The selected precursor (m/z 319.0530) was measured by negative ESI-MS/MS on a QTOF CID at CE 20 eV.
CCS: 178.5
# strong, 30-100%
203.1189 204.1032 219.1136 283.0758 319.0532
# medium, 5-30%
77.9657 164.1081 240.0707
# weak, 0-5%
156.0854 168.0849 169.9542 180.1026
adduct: [M-H]-
neutral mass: 320.0598
precursor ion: C12H16ClN2O4S-
fragments: 283.0758 C12H15N2O4S-, 240.0707 C11H14NO3S-, 204.1032 C12H14NO2-, 169.9542 C5NO4S-, 77.9657 NO2S-
neutral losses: ClH (hydrogen chloride) to 283.0758
formula: C12H17ClN2O4S
rdbe: 5
groups: amide, sulfonamide, pyrrolidine, furan, aryl chloride
smiles: CCC1C(C)CCN1C(=O)c1cc(S(N)(=O)=O)c(Cl)o1
